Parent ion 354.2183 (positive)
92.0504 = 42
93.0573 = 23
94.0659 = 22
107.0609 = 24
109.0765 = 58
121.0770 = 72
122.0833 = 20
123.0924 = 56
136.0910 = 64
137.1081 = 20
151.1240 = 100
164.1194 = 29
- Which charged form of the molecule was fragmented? [M+H]+
- Mass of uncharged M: 353.2103
- Formula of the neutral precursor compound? C21H27N3O2
- Suggested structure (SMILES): CCN(C)c1ccc(CNC(c2ccc3c(c2)OCCO3)C2CC2)cn1
- Instrument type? Bruker timsTOF Pro 2
- Energy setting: 60 eV
- CCS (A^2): 182.1
